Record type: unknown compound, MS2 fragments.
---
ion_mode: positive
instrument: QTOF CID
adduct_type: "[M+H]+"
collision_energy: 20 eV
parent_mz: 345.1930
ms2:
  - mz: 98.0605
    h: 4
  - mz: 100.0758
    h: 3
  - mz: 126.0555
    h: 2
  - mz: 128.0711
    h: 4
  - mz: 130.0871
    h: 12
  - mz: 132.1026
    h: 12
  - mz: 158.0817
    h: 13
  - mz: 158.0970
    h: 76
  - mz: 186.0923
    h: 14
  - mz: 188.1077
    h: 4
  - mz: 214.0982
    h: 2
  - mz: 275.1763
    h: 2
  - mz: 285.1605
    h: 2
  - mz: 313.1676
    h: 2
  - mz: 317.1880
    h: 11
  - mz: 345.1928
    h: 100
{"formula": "C18H24N4O3", "smiles": "COCC1COCCN1C(=O)Cc1nnn(-c2ccc(C)cc2)c1C"}
